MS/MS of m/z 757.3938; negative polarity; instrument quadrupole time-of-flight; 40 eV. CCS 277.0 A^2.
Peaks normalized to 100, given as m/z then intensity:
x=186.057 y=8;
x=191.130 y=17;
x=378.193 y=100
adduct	[2M-H]-
formula	C21H25N5O2
smiles	COc1ccc2[nH]cc(CC(=O)N3CCCC(c4n[nH]c(C5CC5)n4)C3)c2c1
